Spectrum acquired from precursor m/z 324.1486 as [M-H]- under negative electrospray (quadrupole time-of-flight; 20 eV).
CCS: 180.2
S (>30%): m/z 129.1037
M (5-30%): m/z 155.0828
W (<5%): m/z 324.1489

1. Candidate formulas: C16H24ClN3O2 (+0.5 ppm), C9H20F5N5O2 (+6.6 ppm), C12H28N3O3PS (-9.3 ppm); 31 CHNOPSFCl formulas within 10 ppm
2. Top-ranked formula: C16H24ClN3O2
3. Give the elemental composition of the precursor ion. C16H23ClN3O2-
4. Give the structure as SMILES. CCCNC(=O)C(C)NC(=O)NC(CC)c1ccc(Cl)cc1
